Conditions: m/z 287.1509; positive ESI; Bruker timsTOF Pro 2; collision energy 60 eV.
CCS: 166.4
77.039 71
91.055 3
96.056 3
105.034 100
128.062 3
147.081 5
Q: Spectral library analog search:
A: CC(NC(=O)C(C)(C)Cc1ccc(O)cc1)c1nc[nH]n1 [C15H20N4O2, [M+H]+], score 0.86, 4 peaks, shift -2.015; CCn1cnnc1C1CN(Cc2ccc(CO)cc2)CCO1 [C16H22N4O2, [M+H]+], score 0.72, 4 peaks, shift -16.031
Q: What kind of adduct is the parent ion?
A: [M+H]+
Q: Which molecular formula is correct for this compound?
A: C15H18N4O2
Q: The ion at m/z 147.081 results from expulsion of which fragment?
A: C5H8N4O
Q: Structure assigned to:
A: 2-phenyl-N-[2-(1H-1,2,4-triazol-5-yl)ethyl]oxolane-2-carboxamide
Q: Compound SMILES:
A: O=C(NCCc1ncn[nH]1)C1(c2ccccc2)CCCO1
